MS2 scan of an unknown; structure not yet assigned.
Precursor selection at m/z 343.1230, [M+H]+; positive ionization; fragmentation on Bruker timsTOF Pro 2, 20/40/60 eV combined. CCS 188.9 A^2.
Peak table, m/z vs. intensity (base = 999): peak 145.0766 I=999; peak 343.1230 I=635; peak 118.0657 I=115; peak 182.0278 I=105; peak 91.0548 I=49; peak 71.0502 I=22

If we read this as [M+H]+, the neutral should be 343.1230 - 1.0073 = 342.1157 Da.
Formula: C17H18N4O2S, +2.0 ppm, RDBE 11 (one of 79 candidates at 10 ppm).
Explained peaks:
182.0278 C8H8NO2S+, loss of C9H11N3
145.0766 C9H9N2+, loss of C8H10N2O2S
Bond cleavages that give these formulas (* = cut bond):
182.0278 *C(=O)c1csc(C2CCCO2)n1
145.0766 *Cc1nc2cc(C)ccc2[nH]1
The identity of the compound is Cc1ccc2[nH]c(CNC(=O)c3csc(C4CCCO4)n3)nc2c1, formula C17H18N4O2S.
